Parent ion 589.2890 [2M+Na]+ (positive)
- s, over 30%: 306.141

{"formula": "C14H19F2N3O", "instrument": "Bruker timsTOF Pro 2", "collision_energy": "20 eV", "ccs": "240.0"}
